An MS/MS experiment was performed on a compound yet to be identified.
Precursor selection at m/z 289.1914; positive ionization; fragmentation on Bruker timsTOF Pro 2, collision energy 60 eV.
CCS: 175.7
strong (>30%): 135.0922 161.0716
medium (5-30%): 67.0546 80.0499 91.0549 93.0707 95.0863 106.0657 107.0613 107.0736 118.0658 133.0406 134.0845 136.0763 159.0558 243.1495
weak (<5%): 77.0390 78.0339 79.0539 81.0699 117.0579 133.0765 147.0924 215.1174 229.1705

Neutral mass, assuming [M+H]+: 289.1914 - 1.0073 = 288.1841 Da.
Of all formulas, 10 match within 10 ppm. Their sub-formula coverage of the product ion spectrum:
C10H24N8S -1.2 ppm, 49%
C17H24N2O2 +1.2 ppm, 98%
C12H25ClN6 +4.2 ppm, 61%
C10H21FN8O +6.6 ppm, 58%
Result: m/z 229.1705 explained (C15H21N2+, C17H24N2O2); not explained (C12H25ClN6).
C17H24N2O2 was retained as the molecular formula: +1.2 ppm, RDBE 7, best fragment agreement.
Formulas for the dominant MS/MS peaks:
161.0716 C9H9N2O+, loss of C8H16O
135.0922 C8H11N2+, loss of C9H14O2
134.0845 C8H10N2+, loss of C9H15O2
133.0406 C7H5N2O+, loss of C10H20O
107.0736 C7H9N+, loss of C10H16NO2
95.0863 C7H11+, loss of C10H14N2O2
67.0546 C5H7+, loss of C12H18N2O2
Fragment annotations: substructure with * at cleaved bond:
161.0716 *C(=O)Nc1cnc2c(c1)CCC2
135.0922 *Nc1cnc2c(c1)CCC2
134.0845 *Nc1cnc2c(c1)CCC2
95.0863 *CC1(*)CCCCC1
On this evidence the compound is N-{5H,6H,7H-cyclopenta[b]pyridin-3-yl}-1-(methoxymethyl)cyclohexane-1-carboxamide (C17H24N2O2), SMILES COCC1(C(=O)Nc2cnc3c(c2)CCC3)CCCCC1.
